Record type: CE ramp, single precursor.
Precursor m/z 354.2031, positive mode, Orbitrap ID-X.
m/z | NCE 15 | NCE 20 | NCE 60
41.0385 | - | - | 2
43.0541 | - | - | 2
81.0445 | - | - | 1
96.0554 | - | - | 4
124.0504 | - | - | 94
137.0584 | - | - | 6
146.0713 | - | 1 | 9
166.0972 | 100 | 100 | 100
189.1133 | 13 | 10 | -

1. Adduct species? [M+H]+
2. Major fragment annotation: 189.1133 C10H13N4+; 166.0972 C8H12N3O+; 124.0504 C5H6N3O+
3. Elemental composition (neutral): C18H23N7O
4. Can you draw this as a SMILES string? CCCc1cc(NC(=O)N2CCN(c3ccc(C#N)cn3)CC2)n(C)n1
